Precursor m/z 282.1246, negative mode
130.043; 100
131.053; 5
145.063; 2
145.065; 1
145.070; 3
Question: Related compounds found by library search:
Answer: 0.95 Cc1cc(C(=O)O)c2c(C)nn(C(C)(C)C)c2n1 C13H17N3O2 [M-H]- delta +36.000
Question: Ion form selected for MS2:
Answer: [M-H]-
Question: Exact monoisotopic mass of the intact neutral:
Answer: 283.1321
Question: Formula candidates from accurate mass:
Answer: C16H17N3O2 (-0.7 ppm), C9H17N9S (-3.1 ppm), C10H23Cl2N5 (-4.1 ppm), C8H22ClN7S (-9.6 ppm); 22 CHNOPSFCl formulas within 10 ppm
Question: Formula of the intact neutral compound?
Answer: C16H17N3O2
Question: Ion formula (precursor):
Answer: C16H16N3O2-
Question: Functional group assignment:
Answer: amide; benzene ring; furan; pyrazole
Question: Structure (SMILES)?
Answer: CCc1ccc2occ(C(=O)NCCc3cn[nH]c3)c2c1
Question: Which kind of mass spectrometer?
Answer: Bruker timsTOF Pro 2
Question: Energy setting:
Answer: 60 eV
Question: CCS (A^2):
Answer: 165.9
